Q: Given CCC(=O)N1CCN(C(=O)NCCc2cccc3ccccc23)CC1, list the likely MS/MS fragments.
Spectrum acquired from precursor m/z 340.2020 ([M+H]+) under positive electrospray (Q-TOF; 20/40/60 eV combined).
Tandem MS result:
70.0652 = 0.03 C4H8N+ / 71.0606 = 0.02 C3H7N2+ / 87.0918 = 1.00 C4H11N2+ / 100.0758 = 0.05 C5H10NO+ / 113.0710 = 0.20 C5H9N2O+ / 126.0918 = 0.03 C7H12NO+ / 143.1184 = 0.96 C7H15N2O+ / 153.0702 = 0.03 C12H9+ / 154.0764 = 0.02 C12H10+ / 155.0856 = 0.12 C12H11+ / 169.0981 = 0.02 C8H13N2O2+ / 340.2036 = 0.05 C20H26N3O2+
Ion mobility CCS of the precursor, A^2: 177.8
